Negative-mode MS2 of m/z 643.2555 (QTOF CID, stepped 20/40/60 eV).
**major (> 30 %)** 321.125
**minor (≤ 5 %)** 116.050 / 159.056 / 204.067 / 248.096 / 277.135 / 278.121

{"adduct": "[2M-H]-", "formula": "C19H18N2O3", "groups": "carboxylic acid; amide; benzene ring; indole", "smiles": "CC(Cc1ccc(NC(=O)c2cc3ccccc3[nH]2)cc1)C(=O)O"}
